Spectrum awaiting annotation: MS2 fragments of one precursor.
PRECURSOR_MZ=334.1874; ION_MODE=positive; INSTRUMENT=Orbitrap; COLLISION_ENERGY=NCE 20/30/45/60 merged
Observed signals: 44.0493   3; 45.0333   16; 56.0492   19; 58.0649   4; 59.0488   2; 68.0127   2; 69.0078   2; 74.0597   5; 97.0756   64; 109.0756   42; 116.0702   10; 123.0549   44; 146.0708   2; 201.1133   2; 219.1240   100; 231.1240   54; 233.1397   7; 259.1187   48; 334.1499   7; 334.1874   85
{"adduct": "[M+H]+", "formula": "C16H23N5O3", "smiles": "Cc1cc(C)n(-c2nc(CC)cc(=O)n2CC(=O)NCCOC)n1"}
